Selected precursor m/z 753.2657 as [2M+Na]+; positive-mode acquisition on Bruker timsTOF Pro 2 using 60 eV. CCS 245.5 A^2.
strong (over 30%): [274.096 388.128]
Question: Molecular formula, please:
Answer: C20H19N3O4
Question: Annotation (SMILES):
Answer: Cc1ccc(-c2nc3ccccc3nc2O)c(NC(=O)CCCC(=O)O)c1
